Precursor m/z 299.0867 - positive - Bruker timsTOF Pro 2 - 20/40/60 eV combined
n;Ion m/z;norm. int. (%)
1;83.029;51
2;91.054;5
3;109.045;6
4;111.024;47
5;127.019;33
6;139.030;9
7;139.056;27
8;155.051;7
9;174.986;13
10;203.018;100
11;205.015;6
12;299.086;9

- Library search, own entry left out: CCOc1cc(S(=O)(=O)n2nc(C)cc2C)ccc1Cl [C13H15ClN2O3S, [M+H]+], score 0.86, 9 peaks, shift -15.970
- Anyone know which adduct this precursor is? [M+H]+
- Formulas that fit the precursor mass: C13H15FN2O3S (+2.3 ppm), C14H8F2N6 (+5.3 ppm), C21H14S (-7.4 ppm); 51 CHNOPSFCl formulas within 10 ppm
- Give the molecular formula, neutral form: C13H15FN2O3S
- Main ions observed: 203.018 C8H8FO3S+; 111.024 C6H4FO+; 83.029 C5H4F+
- Output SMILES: CCOc1cc(S(=O)(=O)n2nc(C)cc2C)ccc1F
